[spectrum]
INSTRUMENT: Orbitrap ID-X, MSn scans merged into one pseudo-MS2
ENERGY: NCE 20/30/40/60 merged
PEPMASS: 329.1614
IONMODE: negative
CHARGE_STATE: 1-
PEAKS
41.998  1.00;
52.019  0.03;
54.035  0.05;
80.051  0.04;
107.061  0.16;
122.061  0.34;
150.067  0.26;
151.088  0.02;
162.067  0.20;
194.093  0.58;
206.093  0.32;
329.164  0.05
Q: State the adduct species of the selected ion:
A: [M-H]-
Q: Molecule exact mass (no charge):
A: 330.1692
Q: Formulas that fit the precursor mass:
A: C13H27FO8 (-1.0 ppm), C17H22N4O3 (-1.6 ppm), C14H28F2O4S (+3.1 ppm); 21 CHNOPSFCl formulas within 5 ppm
Q: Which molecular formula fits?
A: C17H22N4O3
Q: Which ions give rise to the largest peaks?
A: 206.093 C10H12N3O2-, 194.093 C9H12N3O2-, 150.067 C7H8N3O-, 122.061 C7H8NO-, 41.998 CNO-
Q: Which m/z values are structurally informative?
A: 41.998 = cyanate
Q: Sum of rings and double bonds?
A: 9
Q: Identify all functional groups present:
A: amide, pyridine, pyrazole
Q: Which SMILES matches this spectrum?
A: Cc1cc(C)c(CNC(=O)c2n[nH]c3c2CC(C)OC3C)c(=O)[nH]1
